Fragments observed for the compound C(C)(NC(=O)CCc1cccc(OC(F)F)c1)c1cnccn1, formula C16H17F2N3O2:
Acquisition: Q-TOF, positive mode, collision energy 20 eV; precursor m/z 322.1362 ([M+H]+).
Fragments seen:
107.061 37
124.088 49
148.077 6
171.062 13 C9H9F2O+
254.130 27
302.131 100 C16H17FN3O2+
322.137 36 C16H18F2N3O2+
CCS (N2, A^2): 164.2
